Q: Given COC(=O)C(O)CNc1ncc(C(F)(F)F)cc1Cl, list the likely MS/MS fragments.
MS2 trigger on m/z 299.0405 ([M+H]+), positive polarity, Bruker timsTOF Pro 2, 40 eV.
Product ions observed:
179.983/42 C6H2ClF3N+; 181.998/10 C6H4ClF3N+; 186.040/6 C8H5F3N2+; 187.049/3 C8H6F3N2+; 196.001/12; 197.009/13 C6H5ClF3N2+; 206.994/7 C7H3ClF3N2+; 209.009/42 C7H5ClF3N2+; 221.009/89 C8H5ClF3N2+; 239.020/100 C8H7ClF3N2O+; 249.003/2 C9H5ClF3N2O+
